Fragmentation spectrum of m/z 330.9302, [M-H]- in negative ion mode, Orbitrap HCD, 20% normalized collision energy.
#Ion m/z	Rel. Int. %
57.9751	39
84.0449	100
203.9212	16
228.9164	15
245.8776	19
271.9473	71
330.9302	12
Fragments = 245.8776 C7H2BrClNS-; 84.0449 C4H6NO-; 57.9751 CNS-
Formula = C11H10BrClN2OS
Smiles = O=C(NC(=S)Nc1ccc(Br)c(Cl)c1)C1CC1
Name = N-[(4-bromo-3-chlorophenyl)carbamothioyl]cyclopropanecarboxamide
